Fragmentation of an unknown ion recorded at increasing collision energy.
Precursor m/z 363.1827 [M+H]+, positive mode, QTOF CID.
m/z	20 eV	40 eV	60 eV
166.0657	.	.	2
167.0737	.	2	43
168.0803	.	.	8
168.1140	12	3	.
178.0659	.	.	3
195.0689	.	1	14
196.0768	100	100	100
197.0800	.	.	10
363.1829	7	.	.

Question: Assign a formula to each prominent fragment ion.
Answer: 196.0768 C13H10NO+, 168.1140 C8H14N3O+, 167.0737 C12H9N+
Question: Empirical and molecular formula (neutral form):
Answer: C21H22N4O2
Question: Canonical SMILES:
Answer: O=C(c1ccccc1Nc1ccccc1)N1CCOC(Cn2cccn2)C1
